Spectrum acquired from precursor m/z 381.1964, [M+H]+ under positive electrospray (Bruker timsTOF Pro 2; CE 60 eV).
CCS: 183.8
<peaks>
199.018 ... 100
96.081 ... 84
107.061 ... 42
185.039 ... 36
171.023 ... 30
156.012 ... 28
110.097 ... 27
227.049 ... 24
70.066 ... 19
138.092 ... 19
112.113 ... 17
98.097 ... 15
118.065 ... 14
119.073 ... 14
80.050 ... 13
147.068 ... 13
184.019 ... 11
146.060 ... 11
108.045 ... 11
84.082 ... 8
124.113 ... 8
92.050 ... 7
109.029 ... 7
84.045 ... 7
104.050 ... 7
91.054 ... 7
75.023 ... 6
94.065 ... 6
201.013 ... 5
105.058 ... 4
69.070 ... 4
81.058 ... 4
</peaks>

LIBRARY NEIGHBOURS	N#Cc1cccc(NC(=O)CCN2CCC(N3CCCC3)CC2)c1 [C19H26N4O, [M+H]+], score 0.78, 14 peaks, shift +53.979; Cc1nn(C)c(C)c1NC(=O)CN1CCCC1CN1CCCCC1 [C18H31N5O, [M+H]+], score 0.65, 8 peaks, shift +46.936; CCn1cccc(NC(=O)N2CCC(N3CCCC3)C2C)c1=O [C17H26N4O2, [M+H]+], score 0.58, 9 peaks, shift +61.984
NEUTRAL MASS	380.1882
CANDIDATE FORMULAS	C16H33N2O4PS (-2.0 ppm), C18H28N4O3S (+2.4 ppm), C15H27ClF2N6O (-3.1 ppm), C20H26F2N2O3 (-5.3 ppm), C23H28N2OS (-8.2 ppm); 63 CHNOPSFCl formulas within 10 ppm
FORMULA	C18H28N4O3S
PRECURSOR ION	C18H29N4O3S+
DIAGNOSTIC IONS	70.066 = pyrrolinium (proline/pyrrolidine immonium)
SMILES	NS(=O)(=O)c1cccc(NC(=O)CCN2CCC(N3CCCC3)CC2)c1
